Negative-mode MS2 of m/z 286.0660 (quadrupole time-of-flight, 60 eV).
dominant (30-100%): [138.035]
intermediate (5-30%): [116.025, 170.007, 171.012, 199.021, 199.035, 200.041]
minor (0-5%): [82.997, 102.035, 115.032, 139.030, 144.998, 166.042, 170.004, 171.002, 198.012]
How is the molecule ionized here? [M-H]-. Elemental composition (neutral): C14H13N3O2S. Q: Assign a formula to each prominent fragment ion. 198.012 C10H4N3S-, 116.025 C6H2N3-, 82.997 C4H3S-. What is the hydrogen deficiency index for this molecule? 10. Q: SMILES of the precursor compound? CC(C)n1ncc2c(C(=O)O)cc(-c3cccs3)nc21.
